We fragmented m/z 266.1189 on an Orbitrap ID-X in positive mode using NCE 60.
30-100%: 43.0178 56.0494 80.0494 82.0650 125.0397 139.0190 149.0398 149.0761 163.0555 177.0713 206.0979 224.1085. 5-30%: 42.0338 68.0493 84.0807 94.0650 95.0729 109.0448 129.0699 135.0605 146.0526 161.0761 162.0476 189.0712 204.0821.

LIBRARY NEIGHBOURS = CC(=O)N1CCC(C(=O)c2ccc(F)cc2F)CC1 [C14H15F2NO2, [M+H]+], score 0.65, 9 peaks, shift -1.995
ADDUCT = [M+H]+
CANDIDATE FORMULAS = C14H16FNO3 (+0.8 ppm), C10H15N7S (+2.5 ppm), C9H17ClFN5O (+4.0 ppm), C9H20ClN5S (-4.4 ppm); 9 CHNOPSFCl formulas within 5 ppm
FORMULA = C14H16FNO3
FRAGMENTS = 206.0979 C12H13FNO+, 177.0713 C11H10FO+, 139.0190 C7H4FO2+, 80.0494 C5H6N+, 43.0178 C2H3O+
SMILES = CC(=O)N1CCC(C(=O)c2cc(F)ccc2O)CC1
